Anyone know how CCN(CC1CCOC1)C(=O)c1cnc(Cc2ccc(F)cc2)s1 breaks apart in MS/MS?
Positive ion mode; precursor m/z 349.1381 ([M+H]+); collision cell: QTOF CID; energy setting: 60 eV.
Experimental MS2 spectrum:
strong [> 30 %] | 109.0452
medium [5–30 %] | 98.0062; 192.0288
weak [≤ 5 %] | 83.0295; 83.0494; 148.0559
Collision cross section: 184.2
